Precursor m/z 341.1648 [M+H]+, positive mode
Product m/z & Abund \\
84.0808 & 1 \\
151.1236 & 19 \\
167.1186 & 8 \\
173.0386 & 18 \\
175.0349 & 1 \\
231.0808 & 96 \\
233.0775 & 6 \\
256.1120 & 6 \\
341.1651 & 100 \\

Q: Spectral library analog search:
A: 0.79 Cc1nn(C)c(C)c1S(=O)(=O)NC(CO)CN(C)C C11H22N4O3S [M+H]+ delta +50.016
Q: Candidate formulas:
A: C15H24N4O3S (+1.8 ppm), C18H26FO3P (-8.3 ppm), C19H26ClFO2 (-8.9 ppm), C12H20N8O4 (-9.5 ppm), C11H20N10OS (+9.7 ppm); 46 CHNOPSFCl formulas within 10 ppm
Q: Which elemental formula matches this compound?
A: C15H24N4O3S
Q: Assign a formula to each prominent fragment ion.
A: 231.0808 C9H15N2O3S+, 167.1186 C9H15N2O+, 151.1236 C9H15N2+
Q: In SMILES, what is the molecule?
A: Cc1nn(C)c(C)c1S(=O)(=O)N1CCCC(N2CCCC2=O)C1
Q: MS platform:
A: Bruker timsTOF Pro 2
Q: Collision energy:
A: 20 eV
Q: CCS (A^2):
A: 173.2
